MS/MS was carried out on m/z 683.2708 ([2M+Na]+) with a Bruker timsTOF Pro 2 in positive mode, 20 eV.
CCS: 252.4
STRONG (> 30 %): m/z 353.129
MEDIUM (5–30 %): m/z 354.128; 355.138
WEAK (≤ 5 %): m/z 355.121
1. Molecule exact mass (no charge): 330.1402
2. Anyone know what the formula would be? C18H22N2O2S
